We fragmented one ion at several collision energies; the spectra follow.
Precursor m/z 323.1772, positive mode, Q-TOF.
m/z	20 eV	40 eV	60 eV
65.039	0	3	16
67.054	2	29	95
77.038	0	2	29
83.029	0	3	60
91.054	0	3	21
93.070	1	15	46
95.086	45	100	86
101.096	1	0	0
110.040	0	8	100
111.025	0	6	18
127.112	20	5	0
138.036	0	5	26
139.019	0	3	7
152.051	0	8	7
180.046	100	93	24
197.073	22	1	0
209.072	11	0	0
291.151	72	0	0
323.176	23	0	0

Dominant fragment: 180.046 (C9H7FNO2+) at low energy, 110.040 (C6H5FN+) at high energy.
Fragmented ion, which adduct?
[M+H]+
Top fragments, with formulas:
291.151 C16H20FN2O2+; 209.072 C10H10FN2O2+; 197.073 C9H10FN2O2+; 180.046 C9H7FNO2+; 138.036 C7H5FNO+; 127.112 C8H15O+; 110.040 C6H5FN+; 95.086 C7H11+
What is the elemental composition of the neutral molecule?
C17H23FN2O3
Elucidated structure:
COC1(C)CC(NC(=O)c2cc(NC(C)=O)ccc2F)C1(C)C
Proper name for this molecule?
5-acetamido-2-fluoro-N-(3-methoxy-2,2,3-trimethylcyclobutyl)benzamide
